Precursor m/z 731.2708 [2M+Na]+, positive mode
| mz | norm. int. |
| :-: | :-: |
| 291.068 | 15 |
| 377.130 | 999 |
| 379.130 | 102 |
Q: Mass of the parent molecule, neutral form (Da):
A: 354.1402
Q: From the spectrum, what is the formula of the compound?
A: C20H22N2O2S
Q: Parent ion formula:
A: C40H44N4NaO4S2+
Q: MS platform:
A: Bruker timsTOF Pro 2
Q: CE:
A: 60 eV
Q: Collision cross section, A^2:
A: 263.6
